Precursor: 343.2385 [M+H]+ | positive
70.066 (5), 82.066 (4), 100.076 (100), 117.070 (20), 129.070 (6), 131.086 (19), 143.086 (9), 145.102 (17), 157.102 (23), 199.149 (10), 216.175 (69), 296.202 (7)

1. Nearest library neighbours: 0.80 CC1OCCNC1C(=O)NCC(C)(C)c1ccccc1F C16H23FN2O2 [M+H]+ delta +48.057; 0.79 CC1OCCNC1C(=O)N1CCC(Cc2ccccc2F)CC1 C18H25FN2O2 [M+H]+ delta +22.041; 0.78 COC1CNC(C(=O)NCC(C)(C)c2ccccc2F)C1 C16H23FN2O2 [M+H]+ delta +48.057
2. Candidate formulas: C13H32ClFN6O (+0.6 ppm), C21H30N2O2 (+1.4 ppm), C10H30N8O5 (-7.9 ppm), C19H29F3N2 (+8.6 ppm), C16H28F2N6 (-9.1 ppm); 22 CHNOPSFCl formulas within 10 ppm
3. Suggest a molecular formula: C21H30N2O2
4. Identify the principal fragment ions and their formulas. 216.175 C15H22N+; 157.102 C12H13+; 100.076 C5H10NO+
5. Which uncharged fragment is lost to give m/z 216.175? C6H9NO2
6. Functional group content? amide; primary amine; benzene ring; piperidine
7. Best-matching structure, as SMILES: NC1(C(=O)N2CCCC3(CCCCc4ccccc43)C2)CCOCC1
8. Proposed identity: 4-({6,7,8,9-tetrahydrospiro[benzo[7]annulene-5,3'-piperidin]-1'-yl}carbonyl)oxan-4-amine
9. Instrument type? Bruker timsTOF Pro 2
10. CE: 40 eV
11. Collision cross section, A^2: 181.1
